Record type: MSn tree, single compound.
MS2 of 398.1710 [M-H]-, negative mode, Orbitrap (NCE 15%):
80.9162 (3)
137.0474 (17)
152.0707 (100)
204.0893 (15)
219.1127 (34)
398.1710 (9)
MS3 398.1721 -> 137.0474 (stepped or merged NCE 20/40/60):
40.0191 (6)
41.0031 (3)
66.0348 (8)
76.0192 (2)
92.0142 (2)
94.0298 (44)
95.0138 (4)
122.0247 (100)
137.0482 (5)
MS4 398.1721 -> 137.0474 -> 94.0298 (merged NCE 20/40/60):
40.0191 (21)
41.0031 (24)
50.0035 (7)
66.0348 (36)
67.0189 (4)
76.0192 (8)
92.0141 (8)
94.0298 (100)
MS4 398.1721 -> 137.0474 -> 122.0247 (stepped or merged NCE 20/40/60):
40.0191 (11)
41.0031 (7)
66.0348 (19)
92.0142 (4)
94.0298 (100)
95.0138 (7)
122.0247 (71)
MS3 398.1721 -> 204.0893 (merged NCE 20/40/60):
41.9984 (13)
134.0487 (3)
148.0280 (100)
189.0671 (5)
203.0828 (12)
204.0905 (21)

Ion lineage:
C21H24N3O5- -(C14H17N2O3)-> C7H7NO2- -(C2H3O)-> C5H4NO-
C21H24N3O5- -(C14H17N2O3)-> C7H7NO2- -(CH3)-> C6H4NO2-
Empirical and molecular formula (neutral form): C21H25N3O5. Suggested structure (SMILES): COc1cccc(NC(=O)Nc2ccc3c(c2)N(C)C(=O)C(C)(C)CO3)c1OC.
